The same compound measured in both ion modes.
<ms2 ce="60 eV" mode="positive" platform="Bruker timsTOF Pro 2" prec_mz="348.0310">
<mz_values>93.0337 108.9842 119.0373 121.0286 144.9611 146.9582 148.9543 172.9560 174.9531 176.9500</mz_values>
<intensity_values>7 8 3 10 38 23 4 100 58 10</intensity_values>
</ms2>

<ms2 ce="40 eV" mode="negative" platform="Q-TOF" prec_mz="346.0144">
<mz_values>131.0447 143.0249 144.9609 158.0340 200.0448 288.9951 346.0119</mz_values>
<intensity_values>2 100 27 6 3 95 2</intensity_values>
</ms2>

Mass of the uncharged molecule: 347.0237 from 348.0310 as [M+H]+, 347.0217 from 346.0144 as [M-H]-.
1. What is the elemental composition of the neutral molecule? C16H11Cl2N3O2
2. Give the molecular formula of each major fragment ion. from the [M+H]+ precursor, 172.9560 C7H3Cl2O+, 144.9611 C6H3Cl2+, 108.9842 C6H2Cl+
3. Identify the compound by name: 2,4-dichloro-N-[4-(5-methyl-1,3,4-oxadiazol-2-yl)phenyl]benzamide
4. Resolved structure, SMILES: c1(-c2ccc(NC(=O)c3ccc(Cl)cc3Cl)cc2)nnc(C)o1
